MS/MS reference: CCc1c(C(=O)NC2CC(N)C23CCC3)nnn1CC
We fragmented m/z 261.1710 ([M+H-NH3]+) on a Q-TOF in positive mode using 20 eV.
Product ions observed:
strong (>30%): 84.0811 [C5H10N+] 152.0827 [C7H10N3O+] 261.1719 [C14H21N4O+]
medium (5-30%): 93.0703 [C7H9+] 96.0812 [C6H10N+] 169.1092 [C7H13N4O+]
weak (<5%): 91.0544 [C7H7+] 110.0973 [C7H12N+] 120.0812 [C8H10N+] 124.0760 [C7H10NO+] 160.1126 170.0935 188.1073 204.1255 205.1700 233.1656
